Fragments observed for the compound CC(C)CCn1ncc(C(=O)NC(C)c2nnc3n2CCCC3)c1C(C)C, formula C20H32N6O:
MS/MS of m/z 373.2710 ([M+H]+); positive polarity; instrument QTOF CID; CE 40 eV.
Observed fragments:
MAJOR [>30%] at m/z 137.072 [C7H9N2O+]; 207.150 [C12H19N2O+].
MODERATE [5-30%] at m/z 124.088 [C6H10N3+]; 150.104 [C8H12N3+].
MINOR [<5%] at m/z 119.061 [C7H7N2+].
Ion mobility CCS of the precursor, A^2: 204.3
